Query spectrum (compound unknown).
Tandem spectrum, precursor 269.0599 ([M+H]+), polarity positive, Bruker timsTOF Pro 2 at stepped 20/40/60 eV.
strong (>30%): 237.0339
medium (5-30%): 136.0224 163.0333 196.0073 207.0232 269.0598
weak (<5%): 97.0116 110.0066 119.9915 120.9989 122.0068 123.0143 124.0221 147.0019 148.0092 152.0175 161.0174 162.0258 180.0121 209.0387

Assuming [M+H]+, subtracting the adduct gives 269.0599 - 1.0073 = 268.0526 Da for the neutral.
Filtering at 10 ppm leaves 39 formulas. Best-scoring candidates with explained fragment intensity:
C11H12N2O4S +3.2 ppm, 99%
C10H14ClFO5 +4.6 ppm, 81%
C9H14FO6P +5.3 ppm, 80%
C6H13ClN6O2S +6.3 ppm, 85%
The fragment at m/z 163.0333 argues against C6H13ClN6O2S, since only C11H12N2O4S gives a fit, namely C8H7N2S+.
The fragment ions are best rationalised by C11H12N2O4S (delta +3.2 ppm, RDBE 7).
Annotated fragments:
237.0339 C10H9N2O3S+, loss of methanol (CH4O)
207.0232 C9H7N2O2S+, loss of C2H6O2
163.0333 C8H7N2S+, loss of C3H6O4
148.0092 C7H4N2S+, loss of C4H9O4
Identity: 4-methoxy-2-(methoxymethyl)-5-methylthieno[2,3-d]pyrimidine-6-carboxylic acid, C11H12N2O4S, structure COCc1nc(OC)c2c(C)c(C(=O)O)sc2n1.
